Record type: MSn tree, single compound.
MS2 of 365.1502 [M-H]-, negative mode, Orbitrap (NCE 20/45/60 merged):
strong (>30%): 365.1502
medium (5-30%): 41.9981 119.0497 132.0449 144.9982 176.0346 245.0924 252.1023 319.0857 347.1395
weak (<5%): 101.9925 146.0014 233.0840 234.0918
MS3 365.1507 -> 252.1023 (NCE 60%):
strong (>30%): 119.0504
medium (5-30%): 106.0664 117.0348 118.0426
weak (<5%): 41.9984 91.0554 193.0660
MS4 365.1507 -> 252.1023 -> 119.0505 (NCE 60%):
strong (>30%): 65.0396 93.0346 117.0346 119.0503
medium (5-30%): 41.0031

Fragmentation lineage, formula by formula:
C21H21N2O4- -(C5H7NO2)-> C16H14NO2- -(C8H7NO)-> C8H7O-
1. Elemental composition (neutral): C21H22N2O4
2. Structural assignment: c1(C)c(NC(=O)c2ccc3c(c2)CCO3)cccc1C(=O)N1CCOCC1
